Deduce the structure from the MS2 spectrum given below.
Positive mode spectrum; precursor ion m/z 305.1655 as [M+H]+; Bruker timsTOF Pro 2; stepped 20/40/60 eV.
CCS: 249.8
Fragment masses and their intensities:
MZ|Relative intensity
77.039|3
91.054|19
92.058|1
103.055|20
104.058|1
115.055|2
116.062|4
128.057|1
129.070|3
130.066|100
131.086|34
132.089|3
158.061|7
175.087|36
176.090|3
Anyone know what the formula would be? C20H20N2O. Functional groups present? amide; benzene ring; indole. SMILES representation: O=C(Cc1c[nH]c2ccccc12)NC1(c2ccccc2)CCC1.
